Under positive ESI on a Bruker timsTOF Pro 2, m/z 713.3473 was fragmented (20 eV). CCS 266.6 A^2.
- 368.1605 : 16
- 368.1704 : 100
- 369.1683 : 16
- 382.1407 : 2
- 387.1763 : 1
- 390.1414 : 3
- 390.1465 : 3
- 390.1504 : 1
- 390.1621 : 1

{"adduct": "[2M+Na]+", "formula": "C15H22F3N5O"}
